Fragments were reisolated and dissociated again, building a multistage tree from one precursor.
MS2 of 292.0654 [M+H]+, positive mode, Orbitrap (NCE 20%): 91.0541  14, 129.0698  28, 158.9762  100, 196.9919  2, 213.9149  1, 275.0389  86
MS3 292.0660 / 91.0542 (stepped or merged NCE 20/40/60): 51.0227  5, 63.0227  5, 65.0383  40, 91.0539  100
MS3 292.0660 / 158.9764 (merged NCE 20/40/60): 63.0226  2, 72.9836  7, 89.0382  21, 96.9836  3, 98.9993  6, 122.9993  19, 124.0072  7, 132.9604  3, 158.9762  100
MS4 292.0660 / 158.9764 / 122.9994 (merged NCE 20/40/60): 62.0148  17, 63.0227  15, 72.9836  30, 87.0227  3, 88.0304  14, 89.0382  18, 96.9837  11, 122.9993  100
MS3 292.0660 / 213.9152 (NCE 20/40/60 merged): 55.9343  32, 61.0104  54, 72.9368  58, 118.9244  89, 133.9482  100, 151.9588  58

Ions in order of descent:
C16H16Cl2N+, minus C9H9Cl2N gives C7H7+
C16H16Cl2N+, minus C9H11N gives C7H5Cl2+, minus ClH gives C7H4Cl+
1. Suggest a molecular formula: C16H15Cl2N
2. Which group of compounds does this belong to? Tetralins
3. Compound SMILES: NC1CCC(c2ccc(Cl)c(Cl)c2)c2ccccc21
4. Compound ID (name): Dasotraline
